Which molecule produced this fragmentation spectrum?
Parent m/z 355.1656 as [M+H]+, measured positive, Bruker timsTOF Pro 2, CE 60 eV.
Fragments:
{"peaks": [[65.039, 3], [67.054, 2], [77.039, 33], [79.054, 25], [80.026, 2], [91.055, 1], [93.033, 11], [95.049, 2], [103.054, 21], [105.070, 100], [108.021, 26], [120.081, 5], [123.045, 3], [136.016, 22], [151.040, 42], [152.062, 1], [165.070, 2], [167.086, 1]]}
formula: C20H22N2O4
smiles: COc1cccc(C(=O)NCc2cccc(CN3CCCC3=O)c2)c1O
